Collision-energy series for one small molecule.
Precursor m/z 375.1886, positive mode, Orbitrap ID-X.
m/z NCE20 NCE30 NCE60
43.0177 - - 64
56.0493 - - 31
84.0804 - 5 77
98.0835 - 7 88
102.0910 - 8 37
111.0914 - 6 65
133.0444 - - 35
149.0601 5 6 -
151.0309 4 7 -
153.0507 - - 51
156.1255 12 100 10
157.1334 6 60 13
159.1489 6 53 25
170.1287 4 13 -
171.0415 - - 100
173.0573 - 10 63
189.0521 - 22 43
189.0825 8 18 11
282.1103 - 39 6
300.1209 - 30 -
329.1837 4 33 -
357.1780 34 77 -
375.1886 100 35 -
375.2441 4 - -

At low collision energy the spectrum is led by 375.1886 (C18H26F3N2O3+); at high energy, 171.0415 (C9H6F3+) takes over.
Adduct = [M+H]+
Fragments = 357.1780 C18H24F3N2O2+; 329.1837 C17H24F3N2O+; 300.1209 C15H17F3NO2+; 282.1103 C15H15F3NO+; 189.0521 C9H8F3O+; 173.0573 C9H8F3+; 171.0415 C9H6F3+; 159.1489 C8H19N2O+
Formula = C18H25F3N2O3
Smiles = CC(O)CN1CCN(C(=O)C(C)(O)c2ccccc2C(F)(F)F)CC1C
